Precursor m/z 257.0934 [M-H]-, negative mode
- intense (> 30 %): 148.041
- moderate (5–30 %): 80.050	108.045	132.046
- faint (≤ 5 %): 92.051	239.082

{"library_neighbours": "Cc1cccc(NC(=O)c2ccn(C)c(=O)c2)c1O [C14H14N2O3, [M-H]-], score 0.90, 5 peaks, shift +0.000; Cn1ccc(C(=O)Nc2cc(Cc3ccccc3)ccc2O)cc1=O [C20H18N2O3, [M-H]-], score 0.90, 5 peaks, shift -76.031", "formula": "C14H14N2O3", "fragments": "148.041 C8H6NO2-, 132.046 C8H6NO-, 108.045 C6H6NO-, 80.050 C5H6N-", "smiles": "Cc1ccc(O)c(NC(=O)c2ccn(C)c(=O)c2)c1", "instrument": "Bruker timsTOF Pro 2", "collision_energy": "40 eV", "ccs": "161.9"}
